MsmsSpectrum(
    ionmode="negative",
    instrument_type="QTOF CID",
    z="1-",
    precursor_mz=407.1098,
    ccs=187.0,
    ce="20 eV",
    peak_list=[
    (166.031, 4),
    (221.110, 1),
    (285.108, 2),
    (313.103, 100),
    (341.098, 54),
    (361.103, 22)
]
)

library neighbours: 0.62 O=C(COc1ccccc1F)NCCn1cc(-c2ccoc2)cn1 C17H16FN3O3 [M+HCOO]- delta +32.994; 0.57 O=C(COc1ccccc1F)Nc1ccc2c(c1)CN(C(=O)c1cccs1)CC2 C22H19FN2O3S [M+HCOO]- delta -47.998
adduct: [M+HCOO]-
neutral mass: 362.1112
formula: C15H20F2N2O4S
precursor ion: C16H21F2N2O6S-
fragments: 361.103 C15H19F2N2O4S-; 341.098 C15H18FN2O4S-; 313.103 C14H18FN2O3S-; 166.031 C8H5FNO2-
neutral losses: CH2O2 (formic acid from the adduct) to 361.103
smiles: CCS(=O)(=O)N1CCC(NC(=O)COc2ccc(F)cc2F)CC1
